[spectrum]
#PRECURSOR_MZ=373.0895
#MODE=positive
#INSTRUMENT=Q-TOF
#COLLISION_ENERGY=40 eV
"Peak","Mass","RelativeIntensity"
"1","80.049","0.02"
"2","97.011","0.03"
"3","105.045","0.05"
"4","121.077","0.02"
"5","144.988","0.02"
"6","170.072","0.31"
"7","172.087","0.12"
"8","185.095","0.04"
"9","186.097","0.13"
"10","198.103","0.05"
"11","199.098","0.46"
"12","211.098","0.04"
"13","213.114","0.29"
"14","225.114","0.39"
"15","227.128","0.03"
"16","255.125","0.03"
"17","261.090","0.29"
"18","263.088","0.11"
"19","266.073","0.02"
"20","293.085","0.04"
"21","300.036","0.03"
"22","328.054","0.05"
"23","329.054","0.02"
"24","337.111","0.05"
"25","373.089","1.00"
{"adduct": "[M+H]+", "neutral_mass": "372.0812", "precursor_ion": "C18H18ClN4OS+", "fragments": "337.111 C18H17N4OS+, 225.114 C13H13N4+, 213.114 C12H13N4+, 199.098 C11H11N4+, 198.103 C12H12N3+, 172.087 C10H10N3+, 170.072 C10H8N3+, 105.045 C6H5N2+", "neutral_losses": "ClH (hydrogen chloride) to 337.111", "formula": "C18H17ClN4OS", "rdbe": "12", "groups": "aniline nitrogen, pyridine, morpholine, thiophene, pyrimidine, aryl chloride", "smiles": "Cc1cc(N2CCOC(c3ccc(Cl)s3)C2)nc(-c2cccnc2)n1", "name": "2-(5-chlorothiophen-2-yl)-4-[6-methyl-2-(pyridin-3-yl)pyrimidin-4-yl]morpholine"}
